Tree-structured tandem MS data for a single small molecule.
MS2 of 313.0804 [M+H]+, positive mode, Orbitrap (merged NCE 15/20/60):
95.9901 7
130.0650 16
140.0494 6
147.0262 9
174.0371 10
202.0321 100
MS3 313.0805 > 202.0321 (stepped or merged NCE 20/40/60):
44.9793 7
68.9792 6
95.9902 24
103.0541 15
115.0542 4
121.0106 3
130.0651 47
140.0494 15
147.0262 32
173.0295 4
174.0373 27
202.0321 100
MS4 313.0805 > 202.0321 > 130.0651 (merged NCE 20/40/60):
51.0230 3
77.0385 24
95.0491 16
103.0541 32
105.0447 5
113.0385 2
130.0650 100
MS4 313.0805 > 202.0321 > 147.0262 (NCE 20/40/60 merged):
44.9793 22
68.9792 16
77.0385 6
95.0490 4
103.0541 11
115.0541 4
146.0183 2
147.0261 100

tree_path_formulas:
C17H14FN2OS+ -(C6H6FN)-> C11H8NOS+ -(C2HNO)-> C9H7S+
Formula	C17H13FN2OS
Smiles	Nc1sc(-c2ccccc2)cc1C(=O)Nc1ccc(F)cc1
